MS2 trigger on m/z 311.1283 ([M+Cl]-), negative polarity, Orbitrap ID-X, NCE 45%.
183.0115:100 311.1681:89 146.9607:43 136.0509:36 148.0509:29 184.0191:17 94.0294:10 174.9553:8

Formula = C14H20N4O2
Precursor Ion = C14H20ClN4O2-
